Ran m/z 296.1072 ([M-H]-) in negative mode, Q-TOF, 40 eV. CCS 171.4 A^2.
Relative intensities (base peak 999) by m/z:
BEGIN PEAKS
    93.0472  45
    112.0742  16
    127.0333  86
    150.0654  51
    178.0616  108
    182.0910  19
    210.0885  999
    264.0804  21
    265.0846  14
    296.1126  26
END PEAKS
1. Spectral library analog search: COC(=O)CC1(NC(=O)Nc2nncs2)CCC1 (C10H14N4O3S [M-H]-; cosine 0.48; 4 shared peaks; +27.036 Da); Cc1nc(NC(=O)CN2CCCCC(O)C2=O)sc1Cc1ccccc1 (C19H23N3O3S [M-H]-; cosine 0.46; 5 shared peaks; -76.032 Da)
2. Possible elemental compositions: C13H19N3O3S (-0.8 ppm), C14H20NO4P (+5.0 ppm), C9H15N9OS (+8.2 ppm); 32 CHNOPSFCl formulas within 10 ppm
3. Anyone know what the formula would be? C13H19N3O3S
4. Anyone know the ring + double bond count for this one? 6
5. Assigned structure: C1CC(OC)CN(C(=O)C(=O)Nc2nc(C)c(C)s2)C1
